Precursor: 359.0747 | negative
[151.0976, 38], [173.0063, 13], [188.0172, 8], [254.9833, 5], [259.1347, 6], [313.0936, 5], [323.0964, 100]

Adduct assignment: [M+Cl]-
Elemental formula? C14H17FN4O2S
What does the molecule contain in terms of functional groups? sulfonamide; benzene ring; pyrrolidine; aryl fluoride
Identify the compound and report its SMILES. C1CCC(c2n[nH]c(C)n2)N1S(=O)(=O)Cc1cccc(F)c1
Substance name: 3-{1-[(3-FLUOROPHENYL)METHANESULFONYL]PYRROLIDIN-2-YL}-5-METHYL-4H-1,2,4-TRIAZOLE
MS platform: Orbitrap ID-X
Which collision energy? NCE 20%
